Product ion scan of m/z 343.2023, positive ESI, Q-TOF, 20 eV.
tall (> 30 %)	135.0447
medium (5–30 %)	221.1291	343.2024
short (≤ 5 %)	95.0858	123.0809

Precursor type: [M+H]+
Neutral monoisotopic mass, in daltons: 342.1943
Formula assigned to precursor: C20H27N2O3+
Determine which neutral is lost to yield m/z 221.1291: C8H10O
What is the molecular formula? C20H26N2O3
Anyone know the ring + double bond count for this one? 9
Which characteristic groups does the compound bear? amide, methoxy, benzene ring, piperazine
Deduced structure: COc1ccc(C(=O)N2CCN(C(=O)CC3=CCCCC3)CC2)cc1
